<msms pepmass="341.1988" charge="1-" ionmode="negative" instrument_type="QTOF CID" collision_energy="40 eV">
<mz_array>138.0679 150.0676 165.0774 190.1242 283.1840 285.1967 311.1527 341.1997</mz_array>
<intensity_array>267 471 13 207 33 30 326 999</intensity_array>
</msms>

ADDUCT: [M-H]-
CANDIDATE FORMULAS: C12H26N10S (-0.5 ppm), C19H26N4O2 (+1.5 ppm), C15H32ClFN2O3 (-7.2 ppm), C14H24F2N8 (-9.1 ppm); 34 CHNOPSFCl formulas within 10 ppm
FORMULA: C19H26N4O2
PRECURSOR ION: C19H25N4O2-
FRAGMENTS: 311.1527 C17H19N4O2-, 150.0676 C7H8N3O-, 138.0679 C6H8N3O-
RDBE: 9
SMILES: CC(C)(CC)c1ccc(C(=O)N2CCC(c3nc(=O)[nH][nH]3)CC2)cc1
